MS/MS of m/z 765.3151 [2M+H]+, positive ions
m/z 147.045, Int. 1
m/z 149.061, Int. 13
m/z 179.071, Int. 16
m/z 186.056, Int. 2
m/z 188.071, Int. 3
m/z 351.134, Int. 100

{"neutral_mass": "382.1529", "formula": "C21H22N2O5", "name": "methyl 2-methoxy-5-({[3-(2-oxopyrrolidin-1-yl)phenyl]formamido}methyl)benzoate", "smiles": "COC(=O)c1cc(CNC(=O)c2cccc(N3CCCC3=O)c2)ccc1OC", "instrument": "Bruker timsTOF Pro 2", "collision_energy": "60 eV", "ccs": "257.3"}
